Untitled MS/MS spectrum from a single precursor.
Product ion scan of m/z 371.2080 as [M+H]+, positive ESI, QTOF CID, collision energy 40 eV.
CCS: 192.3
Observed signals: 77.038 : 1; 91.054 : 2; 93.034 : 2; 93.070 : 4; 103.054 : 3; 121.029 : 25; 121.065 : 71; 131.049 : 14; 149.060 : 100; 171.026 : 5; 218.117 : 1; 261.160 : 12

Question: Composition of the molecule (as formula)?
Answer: C20H26N4O3
Question: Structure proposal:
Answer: CCOc1ccccc1C(=O)N1CCN(C(C)c2nc(C3CC3)no2)CC1
